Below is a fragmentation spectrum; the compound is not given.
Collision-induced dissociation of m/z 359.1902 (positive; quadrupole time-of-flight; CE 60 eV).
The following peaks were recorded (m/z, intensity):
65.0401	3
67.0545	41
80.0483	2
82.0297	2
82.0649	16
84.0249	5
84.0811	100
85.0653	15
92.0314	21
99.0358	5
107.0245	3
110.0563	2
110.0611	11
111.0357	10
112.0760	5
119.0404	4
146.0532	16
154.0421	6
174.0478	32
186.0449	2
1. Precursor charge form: [M+H]+
2. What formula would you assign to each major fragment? 174.0478 C6H6F2N3O+; 146.0532 C5H6F2N3+; 112.0760 C6H10NO+; 111.0357 C5H4FN2+; 85.0653 C5H9O+; 84.0811 C5H10N+; 82.0649 C5H8N+; 67.0545 C5H7+
3. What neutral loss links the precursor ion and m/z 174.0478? C10H19NO2
4. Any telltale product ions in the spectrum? 84.0811 = tetrahydropyridinium (piperidine type)
5. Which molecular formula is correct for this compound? C16H24F2N4O3
6. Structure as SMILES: O=C(Nc1cnn(CC(F)F)c1)N1CCC(OCC2CCCO2)CC1
